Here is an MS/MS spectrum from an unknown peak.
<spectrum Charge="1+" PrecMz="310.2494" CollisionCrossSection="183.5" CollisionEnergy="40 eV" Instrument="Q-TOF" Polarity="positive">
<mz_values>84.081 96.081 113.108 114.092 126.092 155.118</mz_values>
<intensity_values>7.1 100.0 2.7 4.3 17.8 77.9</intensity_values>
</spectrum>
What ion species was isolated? [M+H]+. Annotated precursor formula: C17H32N3O2+. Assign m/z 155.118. C8H15N2O+. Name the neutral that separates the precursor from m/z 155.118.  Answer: C9H17NO. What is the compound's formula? C17H31N3O2. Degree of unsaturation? 4. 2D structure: CC(=O)NC1CCCN(CC(=O)N(C)C2CCC(C)CC2)C1.
